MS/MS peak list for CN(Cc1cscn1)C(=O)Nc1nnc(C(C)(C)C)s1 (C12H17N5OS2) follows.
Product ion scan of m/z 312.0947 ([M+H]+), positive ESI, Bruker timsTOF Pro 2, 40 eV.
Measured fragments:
Peak m/z              relative abundance    label
70.995                3
84.080                3
98.006                69                    C4H4NS+
127.992               23                    C3H2N3OS+
129.048               37                    C5H9N2S+
141.049               5                     C6H9N2S+
184.054               100                   C7H10N3OS+
186.050               7
